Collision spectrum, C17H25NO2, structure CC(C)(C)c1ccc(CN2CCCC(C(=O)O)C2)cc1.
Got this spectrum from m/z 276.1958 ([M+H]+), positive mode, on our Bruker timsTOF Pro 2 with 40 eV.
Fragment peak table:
91.055 (84), 104.063 (26), 105.070 (306), 107.086 (71), 115.055 (21), 117.070 (328), 119.086 (398), 131.086 (26), 132.094 (712), 145.102 (23), 147.117 (999)
